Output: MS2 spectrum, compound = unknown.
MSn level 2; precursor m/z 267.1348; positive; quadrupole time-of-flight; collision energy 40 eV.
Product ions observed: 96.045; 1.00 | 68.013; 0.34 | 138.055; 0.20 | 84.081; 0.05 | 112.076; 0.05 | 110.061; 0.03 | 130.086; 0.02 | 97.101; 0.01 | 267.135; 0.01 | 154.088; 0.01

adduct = [M+H]+
formula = C13H18N2O4
smiles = c1(C(=O)N2CCC(C(=O)O)CC2)c(CC)noc1C
